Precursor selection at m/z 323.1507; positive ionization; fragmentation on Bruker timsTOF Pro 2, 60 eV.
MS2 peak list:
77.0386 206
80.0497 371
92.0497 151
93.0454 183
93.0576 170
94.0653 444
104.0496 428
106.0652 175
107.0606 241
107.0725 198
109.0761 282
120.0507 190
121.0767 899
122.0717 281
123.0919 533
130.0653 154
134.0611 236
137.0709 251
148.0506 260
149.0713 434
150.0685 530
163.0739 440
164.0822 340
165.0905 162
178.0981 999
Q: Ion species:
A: [M+H]+
Q: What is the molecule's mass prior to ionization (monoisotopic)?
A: 322.1430
Q: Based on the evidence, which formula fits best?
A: C18H18N4O2
Q: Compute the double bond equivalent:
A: 12
Q: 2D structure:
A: c1(=O)cc2c(nn1C)CCN(Cc1cc(-c3ccccc3)no1)C2
